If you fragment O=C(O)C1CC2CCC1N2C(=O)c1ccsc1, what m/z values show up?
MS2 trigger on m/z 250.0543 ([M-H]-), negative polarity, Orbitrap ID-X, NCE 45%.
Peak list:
strong (>30%): 82.9957
medium (5-30%): 125.0063 41.9981 250.0546
weak (<5%): 152.0173 206.0644 56.9800 126.0016
